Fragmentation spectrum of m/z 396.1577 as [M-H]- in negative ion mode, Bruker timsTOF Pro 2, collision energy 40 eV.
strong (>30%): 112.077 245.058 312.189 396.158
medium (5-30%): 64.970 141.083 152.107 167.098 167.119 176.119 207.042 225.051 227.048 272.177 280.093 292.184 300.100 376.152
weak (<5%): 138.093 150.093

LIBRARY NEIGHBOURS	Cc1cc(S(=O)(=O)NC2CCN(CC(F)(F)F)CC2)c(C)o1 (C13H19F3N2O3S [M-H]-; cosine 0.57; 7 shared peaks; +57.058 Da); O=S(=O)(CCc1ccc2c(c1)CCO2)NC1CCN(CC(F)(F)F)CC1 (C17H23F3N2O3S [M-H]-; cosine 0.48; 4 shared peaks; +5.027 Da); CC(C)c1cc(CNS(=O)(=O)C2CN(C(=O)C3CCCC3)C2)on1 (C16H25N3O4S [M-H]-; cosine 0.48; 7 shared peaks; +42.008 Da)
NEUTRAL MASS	397.1647
CANDIDATE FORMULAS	C16H26F3N3O3S (+0.7 ppm), C19H28NO6P (-1.1 ppm), C14H28F4NO5P (+2.2 ppm), C12H25FN7O5P (+2.8 ppm), C22H24FN3OS (+6.5 ppm); 106 CHNOPSFCl formulas within 10 ppm
FORMULA	C16H26F3N3O3S
FRAGMENTS	245.058 C7H12F3N2O2S-, 152.107 C9H14NO-, 141.083 C7H10FN2-, 112.077 C6H10NO-, 64.970 HO2S-
SMILES	C1C(S(=O)(=O)NC2CCCN(CC(F)(F)F)C2)CN1C(=O)C1CCCC1
